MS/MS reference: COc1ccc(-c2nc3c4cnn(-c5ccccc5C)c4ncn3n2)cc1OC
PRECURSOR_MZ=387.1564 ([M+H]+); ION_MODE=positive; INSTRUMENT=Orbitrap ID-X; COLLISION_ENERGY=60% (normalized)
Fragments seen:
122.0361	7	C7H6O2+
135.0551	7
148.0392	7
152.0705	32
163.0500	16
179.0816	18
197.0820	5
209.0823	9
224.0931	6
251.1039	11	C13H11N6+
314.1272	8
329.1143	5	C18H13N6O+
342.1221	7
343.1297	32	C19H15N6O+
371.1246	100	C20H15N6O2+
387.1558	7	C21H19N6O2+
